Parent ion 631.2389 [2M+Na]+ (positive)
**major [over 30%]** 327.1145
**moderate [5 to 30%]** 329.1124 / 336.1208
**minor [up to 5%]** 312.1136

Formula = C16H20N2O2S
Precursor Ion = C32H40N4NaO4S2+
Instrument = Bruker timsTOF Pro 2
Collision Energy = 40 eV
Ccs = 248.4
